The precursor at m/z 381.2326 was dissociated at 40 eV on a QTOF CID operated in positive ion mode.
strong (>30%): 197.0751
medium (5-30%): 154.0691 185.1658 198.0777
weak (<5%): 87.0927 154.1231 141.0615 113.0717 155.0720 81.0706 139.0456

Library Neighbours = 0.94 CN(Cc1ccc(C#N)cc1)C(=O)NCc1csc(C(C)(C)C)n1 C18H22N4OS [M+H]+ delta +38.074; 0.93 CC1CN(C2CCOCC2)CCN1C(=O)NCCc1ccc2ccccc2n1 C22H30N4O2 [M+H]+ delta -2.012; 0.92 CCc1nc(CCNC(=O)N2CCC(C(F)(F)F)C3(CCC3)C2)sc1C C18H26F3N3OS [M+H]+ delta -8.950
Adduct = [M+H]+
Neutral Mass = 380.2246
Formula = C19H32N4O2S
Precursor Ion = C19H33N4O2S+
Fragments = 197.0751 C9H13N2OS+; 185.1658 C10H21N2O+; 154.1231 C9H16NO+; 154.0691 C8H12NS+; 87.0927 C4H11N2+
Smiles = CCc1nc(CCNC(=O)N2CCN(C)C3(CCOCC3)CC2)sc1C
Name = N-[2-(4-ethyl-5-methyl-1,3-thiazol-2-yl)ethyl]-7-methyl-3-oxa-7,10-diazaspiro[5.6]dodecane-10-carboxamide
